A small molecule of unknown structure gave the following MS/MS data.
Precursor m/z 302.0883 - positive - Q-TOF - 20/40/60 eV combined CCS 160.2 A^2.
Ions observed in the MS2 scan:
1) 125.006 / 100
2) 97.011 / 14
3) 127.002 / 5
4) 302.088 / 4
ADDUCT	[M+H]+
FORMULA	C13H19NO3S2
SMILES	C1CC(N(C)C(=O)c2cscc2C)C(S(C)(=O)=O)C1
